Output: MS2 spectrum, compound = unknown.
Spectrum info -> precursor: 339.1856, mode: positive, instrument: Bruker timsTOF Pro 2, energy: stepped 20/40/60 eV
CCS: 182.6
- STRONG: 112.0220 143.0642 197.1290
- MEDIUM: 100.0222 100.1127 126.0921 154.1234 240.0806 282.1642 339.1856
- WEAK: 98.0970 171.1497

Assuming [M+H]+, subtracting the adduct gives 339.1856 - 1.0073 = 338.1783 Da for the neutral.
37 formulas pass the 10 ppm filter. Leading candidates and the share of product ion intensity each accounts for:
C13H27FN4O3S -1.4 ppm, 96%
C16H26N4O2S +2.0 ppm, 100%
C9H23FN10OS +6.6 ppm, 100%
Coverage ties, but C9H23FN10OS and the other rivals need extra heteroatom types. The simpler C16H26N4O2S is right (+2.0 ppm; RDBE 6).
Top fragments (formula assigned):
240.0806 C10H14N3O2S+, loss of C6H13N
197.1290 C10H17N2O2+, loss of C6H10N2S
154.1234 C9H16NO+, loss of C7H11N3OS
143.0642 C6H11N2S+, loss of C10H16N2O2
126.0921 C7H12NO+, loss of C9H15N3OS
112.0220 C5H6NS+, loss of C11H21N3O2
100.1127 C6H14N+, loss of C10H13N3O2S
100.0222 C4H6NS+, loss of C12H21N3O2
98.0970 C6H12N+, loss of C10H15N3O2S
The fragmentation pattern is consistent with Cc1ncc(CN(C)C(=O)NCCC(=O)N2CCCCCC2)s1, formula C16H26N4O2S.
